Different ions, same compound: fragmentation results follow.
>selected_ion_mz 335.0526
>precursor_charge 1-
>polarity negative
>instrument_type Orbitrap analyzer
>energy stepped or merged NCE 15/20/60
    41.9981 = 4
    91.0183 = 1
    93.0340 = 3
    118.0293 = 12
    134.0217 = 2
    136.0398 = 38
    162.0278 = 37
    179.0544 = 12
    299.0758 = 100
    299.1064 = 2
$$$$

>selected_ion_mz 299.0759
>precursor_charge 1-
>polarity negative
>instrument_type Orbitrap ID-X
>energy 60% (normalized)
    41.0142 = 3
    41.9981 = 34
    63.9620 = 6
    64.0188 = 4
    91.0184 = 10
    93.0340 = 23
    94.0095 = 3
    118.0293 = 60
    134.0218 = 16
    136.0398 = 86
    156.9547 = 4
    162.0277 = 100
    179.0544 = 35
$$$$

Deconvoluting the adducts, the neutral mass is 300.0832 from 335.0526 as [M+Cl]-; 300.0832 from 299.0759 as [M-H]-.
FORMULA: C12H11F3N4O2
FRAGMENTS: from the [M-H]- precursor, 179.0544 C5H6F3N4-, 162.0277 C5H3F3N3-, 136.0398 C7H6NO2-, 118.0293 C7H4NO-, 41.9981 CNO-
SMILES: CC(NC(=O)c1ccccc1O)c1nc(C(F)(F)F)n[nH]1
